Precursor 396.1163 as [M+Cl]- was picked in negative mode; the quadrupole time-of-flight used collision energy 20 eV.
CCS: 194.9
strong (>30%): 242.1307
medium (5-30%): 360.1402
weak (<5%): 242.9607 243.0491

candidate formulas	C18H23N3O3S (+2.5 ppm), C13H21F2N7OS (-7.6 ppm), C16H22F3N3OS (+9.2 ppm); 77 CHNOPSFCl formulas within 10 ppm
formula	C18H23N3O3S
fragments	360.1402 C18H22N3O3S-, 242.1307 C14H16N3O-
rdbe	9
groups	amide; sulfone; benzene ring; pyrazole
smiles	C(CC(=O)Nc1cc(C)nn1C1CCS(=O)(=O)C1)c1cccc(C)c1
name	N-[1-(1,1-dioxo-1lambda6-thiolan-3-yl)-3-methyl-1H-pyrazol-5-yl]-3-(3-methylphenyl)propanamide
